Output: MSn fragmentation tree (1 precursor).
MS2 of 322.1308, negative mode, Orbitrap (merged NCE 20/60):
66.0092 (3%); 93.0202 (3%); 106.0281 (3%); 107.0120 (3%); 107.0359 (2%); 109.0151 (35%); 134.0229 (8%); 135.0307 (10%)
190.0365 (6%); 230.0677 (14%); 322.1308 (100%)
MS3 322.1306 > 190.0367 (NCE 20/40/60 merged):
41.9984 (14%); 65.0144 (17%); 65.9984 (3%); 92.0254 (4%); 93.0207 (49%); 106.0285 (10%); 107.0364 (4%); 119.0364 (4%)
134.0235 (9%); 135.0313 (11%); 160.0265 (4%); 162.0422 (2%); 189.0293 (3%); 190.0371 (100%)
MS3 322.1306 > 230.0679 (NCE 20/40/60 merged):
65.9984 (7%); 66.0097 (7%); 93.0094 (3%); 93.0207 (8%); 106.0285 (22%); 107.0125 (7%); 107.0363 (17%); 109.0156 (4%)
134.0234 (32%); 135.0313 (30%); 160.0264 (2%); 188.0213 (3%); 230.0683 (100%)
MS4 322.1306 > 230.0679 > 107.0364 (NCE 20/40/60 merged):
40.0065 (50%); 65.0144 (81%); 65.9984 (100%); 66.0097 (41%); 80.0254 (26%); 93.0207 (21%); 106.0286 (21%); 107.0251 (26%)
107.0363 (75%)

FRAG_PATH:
C17H16N5O2- -(C10H12)-> C7H4N5O2-
C17H16N5O2- -(C7H8)-> C10H8N5O2- -(C6H5NO2)-> C4H3N4-
1. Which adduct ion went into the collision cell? [M-H]-
2. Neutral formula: C17H17N5O2
3. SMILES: O=C(c1cc(=O)n2[nH]cnc2n1)N1CCC(Cc2ccccc2)C1
